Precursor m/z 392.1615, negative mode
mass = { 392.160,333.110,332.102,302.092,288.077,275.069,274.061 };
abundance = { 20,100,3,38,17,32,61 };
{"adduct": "[M-H]-", "formula": "C22H23N3O4", "precursor_ion": "C22H22N3O4-", "rdbe": "13", "name": "Erlotinib", "smiles": "C#Cc1cccc(Nc2ncnc3cc(OCCOC)c(OCCOC)cc23)c1", "instrument": "Orbitrap ID-X", "collision_energy": "NCE 30%"}
